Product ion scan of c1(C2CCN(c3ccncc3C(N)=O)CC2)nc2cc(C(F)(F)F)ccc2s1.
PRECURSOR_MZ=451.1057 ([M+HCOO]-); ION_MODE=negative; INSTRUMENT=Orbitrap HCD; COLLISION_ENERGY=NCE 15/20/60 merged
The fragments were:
405.1001 (999), 44.9977 (795), 41.9980 (208), 256.0407 (34), 136.0510 (22)
